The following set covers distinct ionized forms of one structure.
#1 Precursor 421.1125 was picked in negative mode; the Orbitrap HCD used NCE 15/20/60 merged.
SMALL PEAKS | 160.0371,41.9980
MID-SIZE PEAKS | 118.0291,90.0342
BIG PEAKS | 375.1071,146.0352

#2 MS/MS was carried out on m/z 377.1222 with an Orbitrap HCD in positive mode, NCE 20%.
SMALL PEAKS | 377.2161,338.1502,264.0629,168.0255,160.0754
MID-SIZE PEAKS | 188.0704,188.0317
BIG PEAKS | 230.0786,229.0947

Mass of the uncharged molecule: 376.1143 from 421.1125 as [M+HCOO]-; 376.1149 from 377.1222 as [M+H]+.
{"formula": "C18H15F3N4O2", "fragments": "from the [M+HCOO]- precursor, 375.1071 C18H14F3N4O2-; 118.0291 C7H4NO-; 90.0342 C6H4N-; 41.9980 CNO-", "smiles": "O=C(CCCn1nnc2ccccc2c1=O)Nc1ccc(C(F)(F)F)cc1"}
